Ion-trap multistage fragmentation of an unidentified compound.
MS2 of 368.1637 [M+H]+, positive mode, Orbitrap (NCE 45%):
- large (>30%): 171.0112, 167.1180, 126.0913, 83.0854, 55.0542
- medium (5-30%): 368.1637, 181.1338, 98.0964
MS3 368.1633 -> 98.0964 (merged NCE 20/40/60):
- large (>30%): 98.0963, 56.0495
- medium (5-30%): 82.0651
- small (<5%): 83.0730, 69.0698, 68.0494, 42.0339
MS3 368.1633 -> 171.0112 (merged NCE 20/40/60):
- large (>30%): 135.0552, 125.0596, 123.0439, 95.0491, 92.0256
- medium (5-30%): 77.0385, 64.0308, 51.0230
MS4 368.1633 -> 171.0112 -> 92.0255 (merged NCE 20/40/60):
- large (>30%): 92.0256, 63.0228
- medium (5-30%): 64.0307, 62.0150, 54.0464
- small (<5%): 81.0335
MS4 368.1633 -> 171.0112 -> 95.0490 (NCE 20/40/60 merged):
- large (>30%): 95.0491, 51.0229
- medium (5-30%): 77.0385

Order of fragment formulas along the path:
C17H26N3O4S+ -(C11H14N2O4S)-> C6H12N+
C17H26N3O4S+ -(C10H19N3O)-> C7H7O3S+ -(CH3O2S)-> C6H4O+
C17H26N3O4S+ -(C10H19N3O)-> C7H7O3S+ -(CO2S)-> C6H7O+
- Formula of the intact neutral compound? C17H25N3O4S
- What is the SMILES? COc1ccc(S(=O)(=O)N2CC(NC(=O)N3CCC(C)CC3)C2)cc1
